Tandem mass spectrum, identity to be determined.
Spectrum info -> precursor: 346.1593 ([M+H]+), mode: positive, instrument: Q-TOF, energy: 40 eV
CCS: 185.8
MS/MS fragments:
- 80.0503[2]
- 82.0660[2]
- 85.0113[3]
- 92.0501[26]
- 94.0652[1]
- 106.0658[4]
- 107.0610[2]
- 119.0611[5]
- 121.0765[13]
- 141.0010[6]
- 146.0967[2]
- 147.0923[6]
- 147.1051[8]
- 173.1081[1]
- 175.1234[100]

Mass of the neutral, [M+H]+ basis: 346.1593 - 1.0073 = 345.1520 Da
10 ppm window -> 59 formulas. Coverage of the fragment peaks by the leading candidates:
C15H24FN3O3S -0.6 ppm, 100%
C18H23N3O2S +2.7 ppm, 100%
C13H24ClN7S +5.2 ppm, 100%
C15H21F2N3O4 +5.8 ppm, 100%
Spectrum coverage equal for C18H23N3O2S and C13H24ClN7S. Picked C18H23N3O2S, +2.7 ppm, RDBE 9.
Explained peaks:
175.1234 C11H15N2+, loss of C7H9NO2S
147.1051 C10H13N+, loss of C8H11N2O2S
147.0923 C9H11N2+, loss of C9H13NO2S
141.0010 C6H5O2S+, loss of C12H19N3
121.0765 C7H9N2+, loss of C11H15NO2S
119.0611 C7H7N2+, loss of C11H17NO2S
92.0501 C6H6N+, loss of C12H18N2O2S
Which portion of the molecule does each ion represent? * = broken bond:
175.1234 *C1CCN(Cc2ccncc2)CC1
141.0010 *C(=O)c1ccc(SC)o1
92.0501 *Cc1ccncc1
Best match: CSc1ccc(C(=O)N(C)C2CCN(Cc3ccncc3)CC2)o1 [C18H23N3O2S]
